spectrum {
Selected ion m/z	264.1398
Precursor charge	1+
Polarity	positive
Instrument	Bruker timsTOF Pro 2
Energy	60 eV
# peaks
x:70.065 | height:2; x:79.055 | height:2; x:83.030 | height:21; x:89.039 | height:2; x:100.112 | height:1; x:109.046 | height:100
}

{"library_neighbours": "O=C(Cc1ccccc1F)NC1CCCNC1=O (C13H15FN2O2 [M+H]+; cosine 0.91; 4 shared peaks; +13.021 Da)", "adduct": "[M+H-H2O]+", "neutral_mass": "281.1427", "formula": "C15H20FNO3", "diagnostic_ions": "109.046 = fluorobenzyl", "groups": "carboxylic acid; amide; benzene ring; aryl fluoride", "smiles": "CCC(CC)(CNC(=O)Cc1ccccc1F)C(=O)O"}
